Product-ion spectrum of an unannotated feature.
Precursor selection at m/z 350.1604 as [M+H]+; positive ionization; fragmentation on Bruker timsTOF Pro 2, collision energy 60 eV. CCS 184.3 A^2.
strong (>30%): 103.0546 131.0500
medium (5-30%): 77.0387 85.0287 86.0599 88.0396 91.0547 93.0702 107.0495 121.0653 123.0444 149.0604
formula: C18H23NO6
smiles: CCOc1cccc2c1OCC(C(=O)N1CCOC(CC(=O)O)C1)C2
